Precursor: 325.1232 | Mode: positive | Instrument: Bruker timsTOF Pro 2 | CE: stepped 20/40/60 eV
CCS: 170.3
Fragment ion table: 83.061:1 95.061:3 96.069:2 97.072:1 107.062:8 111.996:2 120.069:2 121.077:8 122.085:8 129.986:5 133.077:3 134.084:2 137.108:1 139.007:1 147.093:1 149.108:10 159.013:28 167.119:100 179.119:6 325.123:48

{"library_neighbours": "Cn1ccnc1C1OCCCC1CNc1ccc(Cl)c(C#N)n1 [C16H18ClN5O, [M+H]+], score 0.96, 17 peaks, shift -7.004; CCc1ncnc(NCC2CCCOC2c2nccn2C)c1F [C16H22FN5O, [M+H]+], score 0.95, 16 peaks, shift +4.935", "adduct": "[M+H]+", "candidate_formulas": "C15H18ClFN4O (+1.9 ppm), C13H23ClFN2O2P (-3.2 ppm), C15H26ClFS2 (+3.3 ppm), C9H21N6O3PS (+8.0 ppm); 57 CHNOPSFCl formulas within 10 ppm", "formula": "C15H18ClFN4O", "groups": "pyridine, imidazole, aryl fluoride, aryl chloride", "smiles": "Cn1ccnc1C1OCCCC1CNc1ncc(Cl)cc1F"}
